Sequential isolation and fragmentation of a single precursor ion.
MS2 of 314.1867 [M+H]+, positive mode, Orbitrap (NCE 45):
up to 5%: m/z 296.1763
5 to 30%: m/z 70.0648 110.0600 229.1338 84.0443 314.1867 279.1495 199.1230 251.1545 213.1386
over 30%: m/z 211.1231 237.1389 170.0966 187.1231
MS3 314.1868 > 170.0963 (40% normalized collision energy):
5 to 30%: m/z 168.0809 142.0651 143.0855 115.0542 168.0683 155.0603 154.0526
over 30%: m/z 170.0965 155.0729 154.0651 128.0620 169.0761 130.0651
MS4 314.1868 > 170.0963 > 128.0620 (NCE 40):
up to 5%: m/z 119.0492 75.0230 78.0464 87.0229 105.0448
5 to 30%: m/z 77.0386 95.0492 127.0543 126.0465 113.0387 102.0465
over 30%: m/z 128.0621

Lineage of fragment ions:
C18H24N3O2+ -(C6H12N2O2)-> C12H12N+ -(C2H4N)-> C10H8+
formula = C18H23N3O2
smiles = Cc1cc(C)c2ccnc(N3CC(O)C(CC(N)=O)C3)c2c1C
